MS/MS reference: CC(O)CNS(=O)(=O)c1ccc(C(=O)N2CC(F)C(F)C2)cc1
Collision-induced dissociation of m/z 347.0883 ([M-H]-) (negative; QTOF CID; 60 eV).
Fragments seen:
strong (>30%): 66.036, 93.035, 186.056, 210.073 [C11H10F2NO-]
medium (5-30%): 92.052, 116.051 [C8H6N-], 117.035 [C8H5O-], 142.066, 170.060 [C11H8NO-], 185.072, 226.070
weak (<5%): 170.065 [C8H12NOS-]
